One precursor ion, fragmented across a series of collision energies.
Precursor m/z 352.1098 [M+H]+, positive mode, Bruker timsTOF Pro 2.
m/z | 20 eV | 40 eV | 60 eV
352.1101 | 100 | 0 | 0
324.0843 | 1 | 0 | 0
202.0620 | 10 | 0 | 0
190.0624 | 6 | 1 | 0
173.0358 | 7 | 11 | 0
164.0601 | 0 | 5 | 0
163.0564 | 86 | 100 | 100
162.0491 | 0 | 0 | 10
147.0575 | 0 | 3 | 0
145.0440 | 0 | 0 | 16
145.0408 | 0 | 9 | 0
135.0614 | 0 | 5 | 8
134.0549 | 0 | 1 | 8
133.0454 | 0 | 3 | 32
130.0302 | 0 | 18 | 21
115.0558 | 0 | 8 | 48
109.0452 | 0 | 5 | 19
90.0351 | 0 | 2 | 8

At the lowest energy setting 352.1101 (C19H15FN3O3+) is the base peak; at the highest, 163.0564 (C10H8FO+) is.
FRAGMENTS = 163.0564 C10H8FO+; 145.0440 C10H6F+; 133.0454 C9H6F+; 109.0452 C7H6F+
FORMULA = C19H14FN3O3
SMILES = Cc1c(CNC(=O)c2n[nH]c(=O)c3ccccc23)oc2ccc(F)cc12
NAME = N-[(5-fluoro-3-methyl-1-benzofuran-2-yl)methyl]-4-oxo-3,4-dihydrophthalazine-1-carboxamide
